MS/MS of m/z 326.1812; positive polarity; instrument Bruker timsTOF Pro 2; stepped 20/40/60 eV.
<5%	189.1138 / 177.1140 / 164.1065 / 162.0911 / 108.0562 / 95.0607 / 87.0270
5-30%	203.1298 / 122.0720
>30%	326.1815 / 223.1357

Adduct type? [M+H]+. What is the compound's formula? C15H24FN5S. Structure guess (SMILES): CN(C)c1nccc(N2CC(F)CC2CNC2CCSC2)n1.
